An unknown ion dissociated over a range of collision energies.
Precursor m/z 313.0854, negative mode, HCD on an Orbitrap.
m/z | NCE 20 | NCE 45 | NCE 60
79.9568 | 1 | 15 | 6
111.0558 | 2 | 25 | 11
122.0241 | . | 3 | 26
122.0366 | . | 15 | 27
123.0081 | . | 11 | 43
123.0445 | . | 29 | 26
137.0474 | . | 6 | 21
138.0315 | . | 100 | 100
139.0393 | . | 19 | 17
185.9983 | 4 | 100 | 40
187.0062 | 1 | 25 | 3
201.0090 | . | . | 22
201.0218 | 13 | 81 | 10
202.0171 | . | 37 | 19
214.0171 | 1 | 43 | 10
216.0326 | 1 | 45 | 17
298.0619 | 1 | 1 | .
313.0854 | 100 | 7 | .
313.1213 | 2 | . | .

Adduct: [M-H]-
Fragments: 216.0326 C8H10NO4S-, 214.0171 C8H8NO4S-, 202.0171 C7H8NO4S-, 201.0218 C8H9O4S-, 201.0090 C7H7NO4S-, 187.0062 C7H7O4S-, 185.9983 C7H6O4S-, 123.0445 C7H7O2-
Formula: C13H18N2O5S
Smiles: C1(NC(=O)CNS(=O)(=O)c2ccc(OC)c(OC)c2)CC1
